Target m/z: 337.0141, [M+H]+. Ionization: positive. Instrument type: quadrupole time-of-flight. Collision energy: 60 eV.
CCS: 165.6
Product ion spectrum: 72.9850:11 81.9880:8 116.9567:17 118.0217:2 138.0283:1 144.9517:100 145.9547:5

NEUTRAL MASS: 336.0059
FORMULA: C11H8ClF3N4OS
RDBE: 8
SMILES: C1CN(C(=O)c2sccc2Cl)Cc2nnc(C(F)(F)F)n21
